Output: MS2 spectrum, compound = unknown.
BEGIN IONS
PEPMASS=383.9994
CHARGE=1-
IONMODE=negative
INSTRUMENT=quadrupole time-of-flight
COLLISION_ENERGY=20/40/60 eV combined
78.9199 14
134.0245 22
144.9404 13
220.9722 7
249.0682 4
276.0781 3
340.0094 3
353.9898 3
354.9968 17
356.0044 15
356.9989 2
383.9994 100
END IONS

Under [M-H]-, neutral M equals 383.9994 + 1.0073 = 385.0067 Da.
The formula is C17H12BrN3O3 (+1.2 ppm, RDBE 13).
Product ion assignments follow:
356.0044 C16H11BrN3O2-, loss of carbon monoxide (CO)
354.9968 C16H10BrN3O2-, loss of CHO
353.9898 C16H9BrN3O2-, loss of formaldehyde (CH2O)
276.0781 C16H10N3O2-, loss of CHBrO
220.9722 C9H6BrN2-, loss of C8H5NO3
144.9404 C3H2BrN2-, loss of C14H9NO3
134.0245 C7H4NO2-, loss of C10H7BrN2O
78.9199 Br-, loss of C17H11N3O3; bromide
Fragment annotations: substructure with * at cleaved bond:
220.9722 *c1cccc(-n2cc(Br)cn2)c1
144.9404 *n1cc(Br)cn1
134.0245 *Nc1ccc2c(c1)OCO2
Our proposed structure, c1cc(NC(=O)c2cccc(-n3cc(Br)cn3)c2)cc2c1OCO2, matches the formula C17H12BrN3O3.
Alternative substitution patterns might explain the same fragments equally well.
